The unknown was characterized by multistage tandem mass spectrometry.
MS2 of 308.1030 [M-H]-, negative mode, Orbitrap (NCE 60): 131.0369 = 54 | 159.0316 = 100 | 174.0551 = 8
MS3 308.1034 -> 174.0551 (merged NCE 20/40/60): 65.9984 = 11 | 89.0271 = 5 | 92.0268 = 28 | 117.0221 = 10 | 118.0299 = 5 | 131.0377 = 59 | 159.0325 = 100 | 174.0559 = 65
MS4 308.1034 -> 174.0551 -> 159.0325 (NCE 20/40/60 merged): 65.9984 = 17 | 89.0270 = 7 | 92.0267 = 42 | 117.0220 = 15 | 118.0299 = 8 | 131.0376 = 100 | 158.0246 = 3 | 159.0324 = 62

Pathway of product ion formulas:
C17H14N3O3- -(C7H6N2O)-> C10H8NO2- -(CH3)-> C9H5NO2-
{"formula": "C17H15N3O3", "smiles": "COc1ccc(-c2cc(CNC(=O)c3ccncc3)no2)cc1"}
